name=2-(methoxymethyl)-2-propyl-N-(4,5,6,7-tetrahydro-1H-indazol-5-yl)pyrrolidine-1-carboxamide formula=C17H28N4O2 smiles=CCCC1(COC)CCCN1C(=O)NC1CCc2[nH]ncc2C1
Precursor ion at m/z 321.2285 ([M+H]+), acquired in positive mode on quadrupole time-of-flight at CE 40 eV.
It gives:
{98.0974, 4} [C6H12N+],{109.1020, 20} [C8H13+],{113.0970, 3} [C7H13O+],{121.0769, 17} [C7H9N2+],{126.1285, 100} [C8H16N+],{158.1550, 14} [C9H20NO+],{164.0826, 17} [C8H10N3O+],{169.1343, 6} [C9H17N2O+]
